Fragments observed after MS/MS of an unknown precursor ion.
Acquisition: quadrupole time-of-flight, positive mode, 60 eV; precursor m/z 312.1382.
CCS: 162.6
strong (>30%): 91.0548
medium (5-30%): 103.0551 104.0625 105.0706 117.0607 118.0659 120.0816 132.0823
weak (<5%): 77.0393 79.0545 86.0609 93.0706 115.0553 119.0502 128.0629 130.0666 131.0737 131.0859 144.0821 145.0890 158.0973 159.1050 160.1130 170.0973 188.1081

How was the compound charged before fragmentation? [M+H]+
Calculate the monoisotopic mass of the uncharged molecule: 311.1304
Mass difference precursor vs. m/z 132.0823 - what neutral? C5H12N2O3S
Which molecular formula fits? C14H21N3O3S
Proposed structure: CN(C)S(=O)(=O)NCc1ccc(CN2CCCC2=O)cc1
Identified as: 1-[(4-{[(dimethylsulfamoyl)amino]methyl}phenyl)methyl]pyrrolidin-2-one
